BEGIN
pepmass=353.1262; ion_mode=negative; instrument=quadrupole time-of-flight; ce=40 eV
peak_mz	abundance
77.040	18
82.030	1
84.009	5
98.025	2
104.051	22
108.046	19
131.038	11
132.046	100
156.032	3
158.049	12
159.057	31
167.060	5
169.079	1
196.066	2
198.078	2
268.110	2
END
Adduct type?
[M-H]-
Which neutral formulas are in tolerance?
C18H18N4O4 (+1.9 ppm), C14H22F3N2O3P (+4.1 ppm), C15H24F2O5S (+6.3 ppm), C23H18N2O2 (-9.5 ppm); 75 CHNOPSFCl formulas within 10 ppm
Molecular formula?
C18H18N4O4
Which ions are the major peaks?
159.057 C9H7N2O-, 158.049 C9H6N2O-, 84.009 C3H2NO2-, 77.040 C6H5-
Structure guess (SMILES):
Cc1nocc1C(=O)NC1COCC1Oc1cnn(-c2ccccc2)c1
